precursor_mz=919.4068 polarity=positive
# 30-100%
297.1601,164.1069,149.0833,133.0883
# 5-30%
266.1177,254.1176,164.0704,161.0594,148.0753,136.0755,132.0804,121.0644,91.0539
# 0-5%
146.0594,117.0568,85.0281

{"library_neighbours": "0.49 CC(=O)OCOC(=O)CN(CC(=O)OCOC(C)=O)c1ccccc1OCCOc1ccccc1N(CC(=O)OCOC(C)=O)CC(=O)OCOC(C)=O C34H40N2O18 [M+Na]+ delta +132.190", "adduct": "[M+H]+", "formula": "C46H58N6O14", "fragments": "136.0755 C8H10NO+, 121.0644 C8H9O+, 91.0539 C7H7+, 85.0281 C4H5O2+", "np_class": "Amino acids and Peptides > Oligopeptides > Cyclic peptides", "smiles": "COc1ccc(CC2C(=O)NC(C)C(=O)N(C)C3Cc4ccc(cc4)Oc4cc(ccc4OC4OC(CO)C(O)C(O)C4O)CC(C(=O)NC(C)C(=O)NC(C)C(=O)N2C)N(C)C3=O)cc1", "name": "RA-XII", "instrument": "Orbitrap ID-X", "collision_energy": "60% (normalized)"}
